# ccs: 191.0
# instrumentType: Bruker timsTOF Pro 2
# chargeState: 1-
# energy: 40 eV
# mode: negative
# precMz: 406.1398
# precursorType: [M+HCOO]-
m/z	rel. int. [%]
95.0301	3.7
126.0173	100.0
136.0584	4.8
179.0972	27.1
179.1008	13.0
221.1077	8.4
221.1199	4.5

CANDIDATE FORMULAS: C12H25ClFN3O6 (0.0 ppm), C16H19F4N3O2 (+0.7 ppm), C20H24ClNO3 (-8.0 ppm), C13H23ClF3N3O3 (+9.9 ppm); 78 CHNOPSFCl formulas within 10 ppm
FORMULA: C16H19F4N3O2
FRAGMENTS: 179.1008 C7H13F2N2O-; 179.0972 C10H12FN2-; 136.0584 C5H8F2NO-; 126.0173 C3H3F3NO-; 95.0301 C6H4F-
SMILES: O=C(CC(F)(F)F)NCCC(=O)N1CCN(c2ccc(F)cc2)CC1
